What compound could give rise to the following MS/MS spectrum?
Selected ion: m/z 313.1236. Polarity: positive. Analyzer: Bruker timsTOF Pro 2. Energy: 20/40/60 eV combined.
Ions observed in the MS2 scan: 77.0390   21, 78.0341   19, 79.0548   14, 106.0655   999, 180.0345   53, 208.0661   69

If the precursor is [M+H]+, then M = 313.1236 - 1.0073 = 312.1163 Da.
formula_candidates=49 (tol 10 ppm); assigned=C15H16N6S; error=+1.9 ppm; rdbe=11
Explaining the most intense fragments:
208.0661 C8H10N5S+, loss of C7H7N
180.0345 C6H6N5S+, loss of C9H11N
106.0655 C7H8N+, loss of C8H9N5S
The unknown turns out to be 2-(4-ethyl-5-{[2-(pyridin-4-yl)ethyl]sulfanyl}-4H-1,2,4-triazol-3-yl)pyrazine; its formula is C15H16N6S and its SMILES is c1cncc(-c2nnc(SCCc3ccncc3)n2CC)n1.
